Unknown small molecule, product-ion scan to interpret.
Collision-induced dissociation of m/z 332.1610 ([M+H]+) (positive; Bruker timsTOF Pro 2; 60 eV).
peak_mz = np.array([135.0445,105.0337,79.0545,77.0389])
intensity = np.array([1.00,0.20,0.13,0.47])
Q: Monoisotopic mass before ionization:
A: 331.1532
Q: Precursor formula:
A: C17H22N3O4+
Q: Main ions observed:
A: 135.0445 C8H7O2+, 105.0337 C7H5O+, 79.0545 C6H7+, 77.0389 C6H5+
Q: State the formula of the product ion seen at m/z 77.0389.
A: C6H5+
Q: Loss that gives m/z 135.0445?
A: C9H15N3O2
Q: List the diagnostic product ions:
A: 135.0445 = methylenedioxybenzyl or methoxybenzoyl; 77.0389 = phenyl
Q: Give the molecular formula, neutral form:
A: C17H21N3O4
Q: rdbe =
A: 9
Q: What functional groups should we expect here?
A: amide, benzene ring
Q: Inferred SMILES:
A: CCCc1noc(CCCC(=O)NCc2ccc3c(c2)OCO3)n1
